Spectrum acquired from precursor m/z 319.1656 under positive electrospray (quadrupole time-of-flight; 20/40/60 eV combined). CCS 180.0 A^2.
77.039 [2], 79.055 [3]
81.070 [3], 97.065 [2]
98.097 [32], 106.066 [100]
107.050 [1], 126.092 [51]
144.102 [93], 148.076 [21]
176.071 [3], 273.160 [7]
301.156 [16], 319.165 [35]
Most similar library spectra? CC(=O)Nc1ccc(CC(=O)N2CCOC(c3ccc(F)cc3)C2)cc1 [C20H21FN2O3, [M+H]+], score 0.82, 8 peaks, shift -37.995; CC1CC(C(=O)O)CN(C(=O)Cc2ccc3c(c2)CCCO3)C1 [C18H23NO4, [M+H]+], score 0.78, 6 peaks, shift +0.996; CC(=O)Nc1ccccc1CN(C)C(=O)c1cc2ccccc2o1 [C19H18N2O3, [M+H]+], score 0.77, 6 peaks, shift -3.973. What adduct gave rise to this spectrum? [M+H]+. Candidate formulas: C8H24FN6O4P (+0.8 ppm), C17H22N2O4 (+1.2 ppm), C15H27FN2S2 (-5.2 ppm), C12H22F4N2O3 (+5.2 ppm), C16H25F2O2P (+7.2 ppm); 33 CHNOPSFCl formulas within 10 ppm. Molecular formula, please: C17H22N2O4. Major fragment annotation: 148.076 C9H10NO+, 144.102 C7H14NO2+, 126.092 C7H12NO+, 106.066 C7H8N+, 98.097 C6H12N+. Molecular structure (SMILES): CC(=O)Nc1ccc(CC(=O)N2CC(C(=O)O)CCC2C)cc1.
